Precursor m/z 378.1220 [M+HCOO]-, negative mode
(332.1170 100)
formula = C17H20ClN3O2
fragments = 332.1170 C17H19ClN3O2-
neutral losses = CH2O2 (formic acid from the adduct) to 332.1170
groups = amide; benzene ring; indole; aryl chloride
name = 1-[2-(6-chloro-1H-indol-1-yl)acetamido]cyclohexane-1-carboxamide
smiles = NC(=O)C1(NC(=O)Cn2ccc3ccc(Cl)cc32)CCCCC1
instrument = Orbitrap ID-X
collision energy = 15% (normalized)
